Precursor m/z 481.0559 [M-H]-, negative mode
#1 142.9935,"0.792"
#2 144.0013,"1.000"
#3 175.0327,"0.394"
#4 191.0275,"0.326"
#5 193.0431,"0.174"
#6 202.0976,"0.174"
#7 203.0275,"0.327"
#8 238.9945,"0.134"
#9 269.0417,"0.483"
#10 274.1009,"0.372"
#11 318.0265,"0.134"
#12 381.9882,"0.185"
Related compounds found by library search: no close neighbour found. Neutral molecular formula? C20H20ClFN4O3S2. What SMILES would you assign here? Cc1csc(-c2cc(S(=O)(=O)Nc3cc(F)ccc3Cl)cn2CC(=O)N2CCCC2)n1. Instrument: Orbitrap ID-X. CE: 60% (normalized).
